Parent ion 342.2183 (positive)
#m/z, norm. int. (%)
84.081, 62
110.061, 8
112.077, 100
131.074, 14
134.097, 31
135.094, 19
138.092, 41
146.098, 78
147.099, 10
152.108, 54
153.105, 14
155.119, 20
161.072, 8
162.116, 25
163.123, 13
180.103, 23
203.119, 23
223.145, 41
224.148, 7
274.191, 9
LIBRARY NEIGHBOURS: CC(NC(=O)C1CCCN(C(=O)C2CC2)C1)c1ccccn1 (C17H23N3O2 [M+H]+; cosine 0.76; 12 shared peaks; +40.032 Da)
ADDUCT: [M+H]+
NEUTRAL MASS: 341.2103
FORMULA: C20H27N3O2
PRECURSOR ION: C20H28N3O2+
DIAGNOSTIC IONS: 84.081 = tetrahydropyridinium (piperidine type)
RDBE: 9
GROUPS: amide, aniline nitrogen, benzene ring, piperidine
SMILES: CN1CCN(C(=O)C2CCCN(C(=O)C3CC3)C2)Cc2ccccc21
INSTRUMENT: Bruker timsTOF Pro 2
COLLISION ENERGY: 40 eV
CCS: 175.2
